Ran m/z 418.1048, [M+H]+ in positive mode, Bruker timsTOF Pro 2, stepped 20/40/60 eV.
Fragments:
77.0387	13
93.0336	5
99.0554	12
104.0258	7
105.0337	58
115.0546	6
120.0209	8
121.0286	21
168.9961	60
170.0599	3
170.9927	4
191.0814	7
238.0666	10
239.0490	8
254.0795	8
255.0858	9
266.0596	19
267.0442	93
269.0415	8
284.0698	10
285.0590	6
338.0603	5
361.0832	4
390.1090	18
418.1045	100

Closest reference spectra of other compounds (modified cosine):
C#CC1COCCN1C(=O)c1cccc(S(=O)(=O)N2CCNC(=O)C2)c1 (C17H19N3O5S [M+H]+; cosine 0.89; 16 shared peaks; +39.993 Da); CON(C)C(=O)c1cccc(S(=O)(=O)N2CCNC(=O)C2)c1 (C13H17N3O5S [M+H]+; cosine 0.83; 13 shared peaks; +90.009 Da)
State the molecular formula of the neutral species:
C17H18F3N3O4S
Compound:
3-[(3-oxopiperazin-1-yl)sulfonyl]-N-(1,1,1-trifluorohex-5-yn-3-yl)benzamide
Structure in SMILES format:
C#CCC(CC(F)(F)F)NC(=O)c1cccc(S(=O)(=O)N2CCNC(=O)C2)c1
